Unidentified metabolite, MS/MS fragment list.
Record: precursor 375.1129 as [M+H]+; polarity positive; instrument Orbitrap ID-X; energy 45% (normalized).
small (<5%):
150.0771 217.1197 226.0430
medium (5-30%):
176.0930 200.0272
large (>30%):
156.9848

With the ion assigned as [M+H]+, the free molecule has mass 375.1129 - 1.0073 = 374.1056.
Taking C17H16ClFN6O from the 70 candidates at 5 ppm (-0.5 ppm error, RDBE 12).
Working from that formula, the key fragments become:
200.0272 C9H8ClFNO+, loss of C8H9N5
176.0930 C8H10N5+, loss of C9H7ClFNO
156.9848 C7H3ClFO+, loss of C10H14N6
These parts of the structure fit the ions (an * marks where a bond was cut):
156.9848 *C(=O)c1ccc(Cl)cc1F
The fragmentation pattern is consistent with Cn1cnc2c(N3CCN(C(=O)c4ccc(Cl)cc4F)CC3)ncnc21, formula C17H16ClFN6O.
